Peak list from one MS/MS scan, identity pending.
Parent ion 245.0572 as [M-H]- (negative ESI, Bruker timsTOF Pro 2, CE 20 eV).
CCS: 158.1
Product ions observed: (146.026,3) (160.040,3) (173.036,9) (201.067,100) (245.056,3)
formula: C12H10N2O4
smiles: [nH]1nc(C(=O)O)cc1-c1ccc2c(c1)OCCO2
